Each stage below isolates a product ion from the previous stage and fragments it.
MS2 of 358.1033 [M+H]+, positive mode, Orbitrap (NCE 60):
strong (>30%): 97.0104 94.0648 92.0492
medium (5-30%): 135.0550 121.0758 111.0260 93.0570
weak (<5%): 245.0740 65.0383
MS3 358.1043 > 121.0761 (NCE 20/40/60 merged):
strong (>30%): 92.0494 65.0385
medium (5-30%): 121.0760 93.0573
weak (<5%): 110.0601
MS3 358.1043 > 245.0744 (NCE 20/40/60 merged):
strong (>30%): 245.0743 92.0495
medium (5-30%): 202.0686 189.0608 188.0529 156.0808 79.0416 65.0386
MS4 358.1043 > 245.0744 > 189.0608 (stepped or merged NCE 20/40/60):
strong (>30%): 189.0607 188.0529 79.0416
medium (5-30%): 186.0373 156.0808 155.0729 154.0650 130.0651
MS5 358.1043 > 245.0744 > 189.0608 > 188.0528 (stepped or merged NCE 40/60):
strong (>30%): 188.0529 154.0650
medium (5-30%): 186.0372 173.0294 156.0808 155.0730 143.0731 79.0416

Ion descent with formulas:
C18H20N3OS2+ -(C11H11NOS2)-> C7H9N2+
C18H20N3OS2+ -(C5H7NS)-> C13H13N2OS+
1. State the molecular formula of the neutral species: C18H19N3OS2
2. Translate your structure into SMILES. O=C(NCc1cccs1)N(CCc1cccs1)Cc1cccnc1
